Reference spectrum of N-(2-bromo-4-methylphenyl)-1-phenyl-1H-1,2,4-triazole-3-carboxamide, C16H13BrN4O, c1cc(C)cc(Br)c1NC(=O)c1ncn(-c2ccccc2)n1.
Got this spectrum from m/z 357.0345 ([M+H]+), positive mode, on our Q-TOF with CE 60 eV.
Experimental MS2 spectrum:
172.051 999 C9H6N3O+
117.045 868
77.039 535 C6H5+
90.035 210
92.050 164
89.039 105 C7H5+
144.056 91 C8H6N3+
104.050 73 C7H6N+
145.040 72
90.047 64 C7H6+
65.040 54
190.062 52
